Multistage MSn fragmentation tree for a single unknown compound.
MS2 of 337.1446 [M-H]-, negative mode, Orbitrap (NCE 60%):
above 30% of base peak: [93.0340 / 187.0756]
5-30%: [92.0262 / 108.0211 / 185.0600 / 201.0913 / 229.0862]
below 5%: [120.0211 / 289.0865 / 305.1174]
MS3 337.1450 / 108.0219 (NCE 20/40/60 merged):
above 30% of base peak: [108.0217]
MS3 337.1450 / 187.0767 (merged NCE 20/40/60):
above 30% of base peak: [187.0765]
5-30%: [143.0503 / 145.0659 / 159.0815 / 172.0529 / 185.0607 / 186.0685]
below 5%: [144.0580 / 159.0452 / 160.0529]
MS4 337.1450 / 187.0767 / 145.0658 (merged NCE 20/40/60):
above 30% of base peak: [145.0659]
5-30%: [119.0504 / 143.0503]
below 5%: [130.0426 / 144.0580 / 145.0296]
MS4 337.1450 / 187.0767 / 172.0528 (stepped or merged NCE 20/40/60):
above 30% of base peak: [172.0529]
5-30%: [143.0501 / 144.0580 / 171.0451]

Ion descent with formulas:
C21H21O4-, minus C9H10O2 gives C12H11O2-, minus C2H2O gives C10H9O-
C21H21O4-, minus C9H10O2 gives C12H11O2-, minus CH3 gives C11H8O2-
Q: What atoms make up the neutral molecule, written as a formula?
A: C21H22O4
Q: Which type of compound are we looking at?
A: Phenylpropanoids and polyketides / Linear 1,3-diarylpropanoids
Q: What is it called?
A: Licochalcone E
Q: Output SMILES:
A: C=C(C)C(C)c1cc(C=CC(=O)c2ccc(O)cc2)c(OC)cc1O
Q: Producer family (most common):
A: Fabaceae
